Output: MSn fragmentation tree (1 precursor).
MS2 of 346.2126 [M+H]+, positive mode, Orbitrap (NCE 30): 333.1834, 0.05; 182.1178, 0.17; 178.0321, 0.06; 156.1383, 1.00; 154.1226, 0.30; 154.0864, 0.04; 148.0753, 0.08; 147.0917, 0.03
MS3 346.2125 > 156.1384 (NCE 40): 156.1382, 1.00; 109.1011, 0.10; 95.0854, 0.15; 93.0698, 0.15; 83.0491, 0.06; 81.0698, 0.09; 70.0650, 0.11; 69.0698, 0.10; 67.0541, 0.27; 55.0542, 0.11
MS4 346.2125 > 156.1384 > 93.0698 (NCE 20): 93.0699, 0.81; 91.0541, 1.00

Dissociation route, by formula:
C19H28N3O3+ -(C10H10N2O2)-> C9H18NO+ -(C2H9NO)-> C7H9+
Question: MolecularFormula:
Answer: C19H27N3O3
Question: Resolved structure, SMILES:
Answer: C1CN(C(=O)NCc2ccc(C(=O)NC)cc2)CC1C1CCOCC1
